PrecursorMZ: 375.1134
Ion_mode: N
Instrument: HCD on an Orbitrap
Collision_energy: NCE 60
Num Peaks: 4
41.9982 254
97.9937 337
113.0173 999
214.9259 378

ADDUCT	[M+HCOO]-
NEUTRAL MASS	330.1150
FORMULA	C16H18N4O2S
FRAGMENTS	113.0173 C4H5N2S-; 41.9982 CNO-
GROUPS	amide; thioether; benzene ring; imidazole
SMILES	C=CCNC(=O)CNC(=O)c1cccc(-n2ccnc2SC)c1
NAME	2-({3-[2-(methylsulfanyl)-1H-imidazol-1-yl]phenyl}formamido)-N-(prop-2-en-1-yl)acetamide
